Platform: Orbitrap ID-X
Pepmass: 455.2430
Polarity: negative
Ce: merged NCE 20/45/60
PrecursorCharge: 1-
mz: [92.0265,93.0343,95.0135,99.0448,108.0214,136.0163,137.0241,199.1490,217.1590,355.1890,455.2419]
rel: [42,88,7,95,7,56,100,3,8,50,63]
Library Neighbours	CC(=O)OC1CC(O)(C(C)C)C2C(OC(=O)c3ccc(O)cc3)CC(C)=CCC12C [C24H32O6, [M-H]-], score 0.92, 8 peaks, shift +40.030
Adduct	[M-H]-
Formula	C27H36O6
Np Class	Terpenoids; Sesquiterpenoids; Daucane sesquiterpenoids
Groups	ester, phenol, alcohol, benzene ring
Smiles	CC=C(C)C(=O)OC1C=C(C)CC(OC(=O)c2ccc(O)cc2)C2C1(C)CCC2(O)C(C)C
